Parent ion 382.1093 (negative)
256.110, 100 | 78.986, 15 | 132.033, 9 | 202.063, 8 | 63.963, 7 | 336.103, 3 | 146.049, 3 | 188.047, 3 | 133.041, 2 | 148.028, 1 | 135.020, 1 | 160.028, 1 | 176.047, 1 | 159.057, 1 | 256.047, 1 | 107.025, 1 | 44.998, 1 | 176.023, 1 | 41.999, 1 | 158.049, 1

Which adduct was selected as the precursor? [M+HCOO]-
Neutral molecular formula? C15H19N3O4S
Inferred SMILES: CS(=O)(=O)C1CCCN(C(=O)c2ccc3[nH]c(=O)[nH]c3c2)CC1
Which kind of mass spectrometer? Orbitrap ID-X
CE: 60% (normalized)
